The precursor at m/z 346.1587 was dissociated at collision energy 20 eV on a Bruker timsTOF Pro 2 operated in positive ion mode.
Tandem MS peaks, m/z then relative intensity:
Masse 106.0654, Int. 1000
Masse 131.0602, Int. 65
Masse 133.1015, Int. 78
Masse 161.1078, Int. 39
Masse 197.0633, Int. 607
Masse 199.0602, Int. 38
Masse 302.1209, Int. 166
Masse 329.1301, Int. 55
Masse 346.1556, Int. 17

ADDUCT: [M+NH4]+
NEUTRAL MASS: 328.1245
PRECURSOR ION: C18H24N3O2S+
FRAGMENTS: 329.1301 C18H21N2O2S+; 302.1209 C17H20NO2S+; 197.0633 C10H13O2S+; 133.1015 C10H13+; 131.0602 C8H7N2+; 106.0654 C7H8N+
FORMULA: C18H20N2O2S
GROUPS: aniline nitrogen; nitrile; sulfonamide; benzene ring
SMILES: N(CC#N)(c1ccccc1)S(=O)(=O)c1ccc(C(C)(C)C)cc1
